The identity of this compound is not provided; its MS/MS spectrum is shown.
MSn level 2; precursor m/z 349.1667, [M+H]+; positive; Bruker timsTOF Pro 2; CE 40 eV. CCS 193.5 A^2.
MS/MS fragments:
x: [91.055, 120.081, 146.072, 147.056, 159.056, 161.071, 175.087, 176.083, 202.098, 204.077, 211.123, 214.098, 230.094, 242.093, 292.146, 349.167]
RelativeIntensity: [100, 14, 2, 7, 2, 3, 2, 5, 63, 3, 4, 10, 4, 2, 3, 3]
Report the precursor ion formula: C20H21N4O2+. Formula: C20H20N4O2. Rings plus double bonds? 13. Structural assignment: C#CCNC(=O)c1ccc(NC2CCN(Cc3ccccc3)C2=O)nc1.
